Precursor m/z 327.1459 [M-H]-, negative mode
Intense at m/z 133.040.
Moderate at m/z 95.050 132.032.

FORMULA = C17H20N4O3
FRAGMENTS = 95.050 C6H7O-
SMILES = C(CC(=O)NCCn1cc(-c2ccco2)cn1)c1c(C)noc1C
INSTRUMENT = Orbitrap ID-X
COLLISION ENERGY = NCE 60%
